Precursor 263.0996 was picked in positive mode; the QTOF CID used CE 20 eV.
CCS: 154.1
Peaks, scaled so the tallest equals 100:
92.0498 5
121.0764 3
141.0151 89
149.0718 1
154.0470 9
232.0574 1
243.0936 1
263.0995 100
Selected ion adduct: [M+H]+
Formula: C14H12F2N2O
What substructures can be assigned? amide, benzene ring, pyridine, aryl fluoride
Structure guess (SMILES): CN(Cc1ccccn1)C(=O)c1ccc(F)cc1F
